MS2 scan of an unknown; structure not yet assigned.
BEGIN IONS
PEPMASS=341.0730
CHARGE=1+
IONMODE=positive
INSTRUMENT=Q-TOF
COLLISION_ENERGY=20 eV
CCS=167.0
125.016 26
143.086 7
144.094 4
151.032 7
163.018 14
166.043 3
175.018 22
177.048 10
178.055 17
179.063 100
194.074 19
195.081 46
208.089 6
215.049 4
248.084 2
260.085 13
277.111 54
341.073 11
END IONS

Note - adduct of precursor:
[M+H]+
Predicted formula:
C15H17ClN2O3S
Please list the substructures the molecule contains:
sulfonamide, benzene ring, piperidine, aryl chloride
Can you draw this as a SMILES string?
O=S(=O)(Cc1ccon1)N1CCCCC1c1cccc(Cl)c1
Give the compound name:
2-(3-chlorophenyl)-1-[(1,2-oxazol-3-yl)methanesulfonyl]piperidine
